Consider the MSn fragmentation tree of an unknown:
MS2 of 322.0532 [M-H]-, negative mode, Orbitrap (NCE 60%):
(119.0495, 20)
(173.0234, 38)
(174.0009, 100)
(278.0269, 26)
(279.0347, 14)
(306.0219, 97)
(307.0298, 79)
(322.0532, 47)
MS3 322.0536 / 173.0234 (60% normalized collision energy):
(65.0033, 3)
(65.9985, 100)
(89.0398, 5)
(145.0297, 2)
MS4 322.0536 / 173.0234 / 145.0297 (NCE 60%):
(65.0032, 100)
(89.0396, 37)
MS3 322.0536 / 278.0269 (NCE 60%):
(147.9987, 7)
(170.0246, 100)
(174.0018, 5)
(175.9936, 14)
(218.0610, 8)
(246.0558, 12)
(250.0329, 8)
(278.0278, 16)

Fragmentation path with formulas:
C18H12NO3S-, minus C8H7NS gives C10H5O3-, minus CO gives C9H5O2-
C18H12NO3S-, minus C2H4O gives C16H8NO2S-
1. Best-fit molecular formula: C18H13NO3S
2. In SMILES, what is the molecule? c1(O)cc2occ(-c3nc4ccccc4s3)c(=O)c2cc1CC
